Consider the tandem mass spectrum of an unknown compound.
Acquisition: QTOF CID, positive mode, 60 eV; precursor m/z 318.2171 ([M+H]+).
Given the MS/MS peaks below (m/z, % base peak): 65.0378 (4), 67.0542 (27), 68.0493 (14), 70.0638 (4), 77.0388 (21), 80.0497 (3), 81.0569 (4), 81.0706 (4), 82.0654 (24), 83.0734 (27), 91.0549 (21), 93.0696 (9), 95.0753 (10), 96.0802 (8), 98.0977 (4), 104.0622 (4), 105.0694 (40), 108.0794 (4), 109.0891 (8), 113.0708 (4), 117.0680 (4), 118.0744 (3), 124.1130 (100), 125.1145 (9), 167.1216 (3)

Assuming [M+H]+, what neutral mass results? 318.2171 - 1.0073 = 317.2098 Da.
Mass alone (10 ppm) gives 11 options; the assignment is C18H27N3O2, error -1.6 ppm, RDBE 7.
Working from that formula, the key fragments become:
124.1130 C8H14N+, loss of C10H14N2O2
105.0694 C8H9+, loss of C10H19N3O2
93.0696 C7H9+, loss of C11H19N3O2
91.0549 C7H7+, loss of C11H21N3O2; benzyl/tropylium
83.0734 C5H9N+, loss of C13H19N2O2
82.0654 C5H8N+, loss of C13H20N2O2
77.0388 C6H5+, loss of C12H23N3O2; phenyl
68.0493 C4H6N+, loss of C14H22N2O2
67.0542 C5H7+, loss of C13H21N3O2
Fragment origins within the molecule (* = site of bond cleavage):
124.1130 *C1CC2CCC(C1)N2C
83.0734 *C1CCC(*)N1C
82.0654 *C1CCC(*)N1C
77.0388 *c1ccc(*)cc1
Solution: 1-{[4-(2-hydroxyethyl)phenyl]methyl}-3-{8-methyl-8-azabicyclo[3.2.1]octan-3-yl}urea (C18H27N3O2), SMILES N1(C)C2CCC1CC(NC(=O)NCc1ccc(CCO)cc1)C2.
